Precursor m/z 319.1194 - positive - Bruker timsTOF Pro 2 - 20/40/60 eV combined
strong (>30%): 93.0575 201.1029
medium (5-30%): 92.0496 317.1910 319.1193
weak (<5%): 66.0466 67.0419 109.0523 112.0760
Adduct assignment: [M+H]+
Neutral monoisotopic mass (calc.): 318.1117
Any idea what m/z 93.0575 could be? C6H7N+
Molecular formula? C18H14N4O2
What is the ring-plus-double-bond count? 14
Substructures: amide; nitrile; benzene ring; pyridine
Annotated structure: c1[nH]c(C(=O)Nc2cccc(OCc3ccncc3)c2)cc1C#N
